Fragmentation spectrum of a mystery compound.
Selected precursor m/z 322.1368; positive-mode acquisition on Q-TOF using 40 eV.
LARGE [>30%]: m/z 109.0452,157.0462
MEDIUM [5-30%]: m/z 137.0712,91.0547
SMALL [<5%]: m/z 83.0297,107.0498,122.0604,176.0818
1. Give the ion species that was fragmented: [M+H]+
2. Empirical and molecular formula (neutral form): C16H17F2N3O2
3. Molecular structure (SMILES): O=c1c2c(ncn1Cc1ccccc1OC(F)F)CCNCC2
4. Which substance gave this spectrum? 3-{[2-(difluoromethoxy)phenyl]methyl}-3H,4H,5H,6H,7H,8H,9H-pyrimido[4,5-d]azepin-4-one
